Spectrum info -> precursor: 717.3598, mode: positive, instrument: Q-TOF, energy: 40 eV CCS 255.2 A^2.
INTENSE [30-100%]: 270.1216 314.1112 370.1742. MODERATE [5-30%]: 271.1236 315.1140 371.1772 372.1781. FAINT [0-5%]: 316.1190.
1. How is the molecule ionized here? [2M+Na]+
2. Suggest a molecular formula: C18H25N3O4
3. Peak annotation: 370.1742 C18H25N3NaO4+, 314.1112 C14H17N3NaO4+, 270.1216 C13H17N3NaO2+
4. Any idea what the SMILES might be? CC(C)(C)OC(=O)NCCNC(=O)C1CC(=O)N(c2ccccc2)C1
